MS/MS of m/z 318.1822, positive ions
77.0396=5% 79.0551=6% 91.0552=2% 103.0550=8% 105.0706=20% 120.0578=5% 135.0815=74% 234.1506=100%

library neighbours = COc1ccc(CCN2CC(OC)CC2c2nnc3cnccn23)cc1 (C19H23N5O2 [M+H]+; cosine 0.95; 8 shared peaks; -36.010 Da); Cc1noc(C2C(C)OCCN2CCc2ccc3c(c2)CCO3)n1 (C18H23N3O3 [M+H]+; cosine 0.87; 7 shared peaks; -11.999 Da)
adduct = [M+H]+
formula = C17H23N3O3
fragments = 234.1506 C14H20NO2+; 135.0815 C9H11O+; 105.0706 C8H9+
diagnostic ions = 91.0552 = benzyl/tropylium; 77.0396 = phenyl
smiles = COc1ccc(CCN2CCOC(C)C2c2nc(C)no2)cc1
instrument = Bruker timsTOF Pro 2
collision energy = stepped 20/40/60 eV
ccs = 170.3
